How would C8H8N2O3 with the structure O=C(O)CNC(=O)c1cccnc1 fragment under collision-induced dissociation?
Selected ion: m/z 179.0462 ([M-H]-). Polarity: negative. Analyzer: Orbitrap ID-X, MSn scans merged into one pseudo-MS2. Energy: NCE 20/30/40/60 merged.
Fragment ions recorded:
strong (>30%): 135.056 179.046
medium (5-30%): 133.040 78.035 108.045
weak (<5%): 41.998
